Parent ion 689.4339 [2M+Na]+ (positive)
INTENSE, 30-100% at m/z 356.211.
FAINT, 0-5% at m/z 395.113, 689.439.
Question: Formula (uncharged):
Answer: C19H28FN3O
Question: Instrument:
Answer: Bruker timsTOF Pro 2
Question: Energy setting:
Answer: 20 eV
Question: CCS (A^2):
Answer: 254.5
